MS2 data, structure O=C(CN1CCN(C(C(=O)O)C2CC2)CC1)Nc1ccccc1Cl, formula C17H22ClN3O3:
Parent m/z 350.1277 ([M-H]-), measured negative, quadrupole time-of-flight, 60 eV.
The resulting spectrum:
strong (>30%): 90.036 [C6H4N-] 126.011 [C6H5ClN-] 166.006 [C8H5ClNO-]
weak (<5%): 92.050 [C6H6N-] 131.037 167.085 195.032 [C9H8ClN2O-] 252.090 [C12H15ClN3O-]
Collision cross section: 188.0
